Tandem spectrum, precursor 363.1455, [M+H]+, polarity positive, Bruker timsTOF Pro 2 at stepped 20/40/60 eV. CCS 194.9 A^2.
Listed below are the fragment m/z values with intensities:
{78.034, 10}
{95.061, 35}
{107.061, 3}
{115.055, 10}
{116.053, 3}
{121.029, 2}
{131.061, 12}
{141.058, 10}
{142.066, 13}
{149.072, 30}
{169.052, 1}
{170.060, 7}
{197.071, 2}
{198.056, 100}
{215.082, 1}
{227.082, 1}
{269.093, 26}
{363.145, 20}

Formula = C20H18N4O3
Smiles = O=C(CCNC(=O)c1ccc(Oc2cccnc2)cc1)Nc1ccccn1
Name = N-(pyridin-2-yl)-3-{[4-(pyridin-3-yloxy)phenyl]formamido}propanamide
